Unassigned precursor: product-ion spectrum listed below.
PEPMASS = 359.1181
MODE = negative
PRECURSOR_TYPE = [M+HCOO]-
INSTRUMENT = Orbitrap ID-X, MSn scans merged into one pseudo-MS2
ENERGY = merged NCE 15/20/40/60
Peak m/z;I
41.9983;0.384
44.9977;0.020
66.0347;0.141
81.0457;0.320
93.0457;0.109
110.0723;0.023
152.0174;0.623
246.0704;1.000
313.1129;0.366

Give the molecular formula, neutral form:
C16H18N4OS
What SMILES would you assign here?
c1ncc(CCNC(=O)CC(c2ccsc2)n2cccc2)[nH]1
